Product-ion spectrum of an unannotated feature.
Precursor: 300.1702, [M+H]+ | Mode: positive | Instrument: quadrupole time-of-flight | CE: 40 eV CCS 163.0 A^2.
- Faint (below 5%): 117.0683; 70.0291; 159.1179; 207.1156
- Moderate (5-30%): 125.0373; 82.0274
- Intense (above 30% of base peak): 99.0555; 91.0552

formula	C17H21N3O2
smiles	C1CCC(Cc2ccccc2)(NC(=O)NCc2ccon2)C1
